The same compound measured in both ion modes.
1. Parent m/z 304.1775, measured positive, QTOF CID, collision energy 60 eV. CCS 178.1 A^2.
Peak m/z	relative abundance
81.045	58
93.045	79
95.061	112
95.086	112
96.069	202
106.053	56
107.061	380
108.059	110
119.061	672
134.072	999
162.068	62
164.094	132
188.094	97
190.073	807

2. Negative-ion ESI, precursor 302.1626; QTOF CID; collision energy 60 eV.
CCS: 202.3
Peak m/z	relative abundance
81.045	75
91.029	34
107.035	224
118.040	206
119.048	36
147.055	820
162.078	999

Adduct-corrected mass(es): 303.1702 from 304.1775 as [M+H]+; 303.1699 from 302.1626 as [M-H]-.
- Predicted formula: C15H21N5O2
- List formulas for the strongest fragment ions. from the [M+H]+ precursor, 190.073 C8H8N5O+; 164.094 C7H10N5+; 134.072 C7H8N3+; 108.059 C7H8O+; 95.086 C7H11+
- What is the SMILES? Cn1ccnc1-c1cc(NC(=O)CC2(O)CCCCC2)[nH]n1
